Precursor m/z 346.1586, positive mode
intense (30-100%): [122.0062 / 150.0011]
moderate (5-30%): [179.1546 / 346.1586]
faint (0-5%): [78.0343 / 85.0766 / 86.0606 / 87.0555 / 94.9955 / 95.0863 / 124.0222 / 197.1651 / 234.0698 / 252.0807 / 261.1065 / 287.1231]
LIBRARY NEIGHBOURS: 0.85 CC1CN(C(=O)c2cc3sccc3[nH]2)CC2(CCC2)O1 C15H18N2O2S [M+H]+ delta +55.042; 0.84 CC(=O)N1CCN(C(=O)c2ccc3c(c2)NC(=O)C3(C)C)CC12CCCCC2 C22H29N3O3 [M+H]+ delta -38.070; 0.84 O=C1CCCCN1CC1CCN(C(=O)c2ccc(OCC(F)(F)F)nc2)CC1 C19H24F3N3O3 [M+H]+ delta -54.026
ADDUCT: [M+H]+
FORMULA: C18H23N3O2S
FRAGMENTS: 261.1065 C14H17N2OS+; 252.0807 C11H14N3O2S+; 197.1651 C11H21N2O+; 179.1546 C11H19N2+; 150.0011 C7H4NOS+; 122.0062 C6H4NS+; 85.0766 C4H9N2+; 78.0343 C5H4N+
SMILES: CC(=O)N1CCN(C(=O)c2cc3[nH]ccc3s2)CC12CCCCC2
NAME: 1-(4-{4H-thieno[3,2-b]pyrrole-2-carbonyl}-1,4-diazaspiro[5.5]undecan-1-yl)ethan-1-one
INSTRUMENT: Bruker timsTOF Pro 2
COLLISION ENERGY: stepped 20/40/60 eV
CCS: 182.2
